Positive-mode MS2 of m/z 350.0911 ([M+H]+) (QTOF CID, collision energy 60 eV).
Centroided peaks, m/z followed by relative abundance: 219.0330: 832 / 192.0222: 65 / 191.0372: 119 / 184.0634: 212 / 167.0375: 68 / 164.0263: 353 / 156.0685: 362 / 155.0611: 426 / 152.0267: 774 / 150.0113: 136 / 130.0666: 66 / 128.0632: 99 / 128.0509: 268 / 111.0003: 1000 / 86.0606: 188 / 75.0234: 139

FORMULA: C16H16ClN3O4
SMILES: Cc1c(C(=O)N2CCOCC2C(=O)O)cnn1-c1cccc(Cl)c1
NAME: 4-[1-(3-chlorophenyl)-5-methyl-1H-pyrazole-4-carbonyl]morpholine-3-carboxylic acid
